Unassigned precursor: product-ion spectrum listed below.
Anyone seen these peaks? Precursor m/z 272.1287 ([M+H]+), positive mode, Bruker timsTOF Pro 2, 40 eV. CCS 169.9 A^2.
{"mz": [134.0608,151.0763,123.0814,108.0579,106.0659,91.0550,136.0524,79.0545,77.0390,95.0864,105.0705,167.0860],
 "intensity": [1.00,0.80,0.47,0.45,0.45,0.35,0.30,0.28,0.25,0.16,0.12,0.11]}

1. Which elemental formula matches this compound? C16H17NO3
2. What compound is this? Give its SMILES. COc1cc(C)ccc1OCc1cccc(C(N)=O)c1
